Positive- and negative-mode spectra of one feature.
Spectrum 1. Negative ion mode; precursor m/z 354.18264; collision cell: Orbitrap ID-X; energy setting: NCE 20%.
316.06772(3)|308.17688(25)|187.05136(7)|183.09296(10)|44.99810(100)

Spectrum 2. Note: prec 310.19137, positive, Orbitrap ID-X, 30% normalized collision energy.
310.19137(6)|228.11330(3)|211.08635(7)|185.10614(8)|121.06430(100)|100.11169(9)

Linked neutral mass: 309.1844 from 354.18264 as [M+HCOO]-; 309.1841 from 310.19137 as [M+H]+
FORMULA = C19H23N3O
FRAGMENTS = from the [M+H]+ precursor, 211.08635 C13H11N2O+; 100.11169 C6H14N+
SMILES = O=C(Nc1ccc(Nc2ccccc2)cc1)NC1CCCCC1
